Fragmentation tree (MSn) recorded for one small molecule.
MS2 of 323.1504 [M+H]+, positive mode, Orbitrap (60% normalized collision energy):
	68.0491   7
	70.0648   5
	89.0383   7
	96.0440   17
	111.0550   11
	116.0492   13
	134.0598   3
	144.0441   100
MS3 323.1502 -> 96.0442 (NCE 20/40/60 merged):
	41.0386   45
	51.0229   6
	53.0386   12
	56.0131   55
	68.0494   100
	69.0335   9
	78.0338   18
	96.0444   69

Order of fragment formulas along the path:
C18H19N4O2+ -(C13H13N3O)-> C5H6NO+
{"formula": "C18H18N4O2", "smiles": "O(c1ccc(C)nn1)C1CCN(C(=O)c2cc3ccccc3[nH]2)C1"}
